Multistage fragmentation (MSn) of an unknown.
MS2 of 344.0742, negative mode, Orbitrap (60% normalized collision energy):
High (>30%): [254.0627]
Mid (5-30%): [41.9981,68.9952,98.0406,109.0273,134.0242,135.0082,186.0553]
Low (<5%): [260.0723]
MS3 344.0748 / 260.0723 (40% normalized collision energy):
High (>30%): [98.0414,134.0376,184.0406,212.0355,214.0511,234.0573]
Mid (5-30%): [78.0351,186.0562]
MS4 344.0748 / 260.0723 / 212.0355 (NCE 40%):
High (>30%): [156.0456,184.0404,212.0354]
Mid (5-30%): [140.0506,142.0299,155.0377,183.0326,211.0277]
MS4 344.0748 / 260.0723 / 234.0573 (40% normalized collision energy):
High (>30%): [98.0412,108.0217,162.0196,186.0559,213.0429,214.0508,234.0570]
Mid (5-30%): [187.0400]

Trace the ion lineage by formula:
C15H13F3NO5-, minus CH2F2O2 gives C14H11FNO3-, minus C2H5F gives C12H6NO3-
C15H13F3NO5-, minus CH2F2O2 gives C14H11FNO3-, minus C2H2 gives C12H9FNO3-
Precursor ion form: [M-H]-. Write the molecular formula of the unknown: C15H14F3NO5. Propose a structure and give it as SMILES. O=C(c1ccc2c(c1)OCCO2)N1CCC(C(=O)O)(C(F)(F)F)C1.
